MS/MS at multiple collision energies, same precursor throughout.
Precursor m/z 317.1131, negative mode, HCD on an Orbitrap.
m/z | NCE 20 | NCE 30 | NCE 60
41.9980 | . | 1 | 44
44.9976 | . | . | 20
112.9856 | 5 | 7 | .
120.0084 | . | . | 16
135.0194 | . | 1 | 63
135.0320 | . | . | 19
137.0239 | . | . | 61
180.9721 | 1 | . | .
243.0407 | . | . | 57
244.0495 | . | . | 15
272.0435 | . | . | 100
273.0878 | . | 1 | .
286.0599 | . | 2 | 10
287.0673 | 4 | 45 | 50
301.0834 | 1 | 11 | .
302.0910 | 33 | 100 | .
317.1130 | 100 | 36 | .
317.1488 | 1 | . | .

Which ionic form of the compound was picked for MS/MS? [M-H]-
Give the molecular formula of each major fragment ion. 302.0910 C15H14N2O5-, 301.0834 C15H13N2O5-, 287.0673 C14H11N2O5-, 286.0599 C14H10N2O5-, 135.0320 C7H5NO2-, 135.0194 C6H3N2O2-, 120.0084 C6H2NO2-, 41.9980 CNO-
State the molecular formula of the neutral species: C16H18N2O5
What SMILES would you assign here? COc1ccc(NC(=O)c2cc(OC)c(OC)c(OC)c2)cn1
